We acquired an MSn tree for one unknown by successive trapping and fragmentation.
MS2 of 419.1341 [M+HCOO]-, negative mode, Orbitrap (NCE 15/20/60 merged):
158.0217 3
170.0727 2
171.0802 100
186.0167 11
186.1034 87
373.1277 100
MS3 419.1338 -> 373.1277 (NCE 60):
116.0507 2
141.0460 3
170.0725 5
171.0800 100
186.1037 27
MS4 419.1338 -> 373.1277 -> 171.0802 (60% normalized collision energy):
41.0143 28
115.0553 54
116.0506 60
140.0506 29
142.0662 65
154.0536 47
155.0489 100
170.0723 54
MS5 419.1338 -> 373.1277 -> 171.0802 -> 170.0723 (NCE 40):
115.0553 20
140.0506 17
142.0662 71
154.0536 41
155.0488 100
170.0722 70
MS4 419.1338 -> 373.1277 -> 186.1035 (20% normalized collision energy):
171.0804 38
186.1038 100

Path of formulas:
C20H18F3N4O3- -(CH2O2)-> C19H16F3N4O- -(C9H7F3NO)-> C10H9N3- -(H)-> C10H8N3-
C20H18F3N4O3- -(CH2O2)-> C19H16F3N4O- -(C8H4F3NO)-> C11H12N3-
What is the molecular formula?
C19H17F3N4O
What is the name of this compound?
3-(1,3-dimethyl-4-phenyl-1H-pyrazol-5-yl)-1-[(3,4,5-trifluorophenyl)methyl]urea
Best-matching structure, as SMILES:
Cc1nn(C)c(NC(=O)NCc2cc(F)c(F)c(F)c2)c1-c1ccccc1
